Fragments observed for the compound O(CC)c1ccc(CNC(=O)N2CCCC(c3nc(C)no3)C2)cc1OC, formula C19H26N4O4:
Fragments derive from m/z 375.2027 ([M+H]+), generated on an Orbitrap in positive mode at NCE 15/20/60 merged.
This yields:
    m/z (Th)    Rel. Int.          Ion
======================================
     165.091          100    C10H13O2+
     137.059           84      C8H9O2+
     122.036           10
      94.041            2
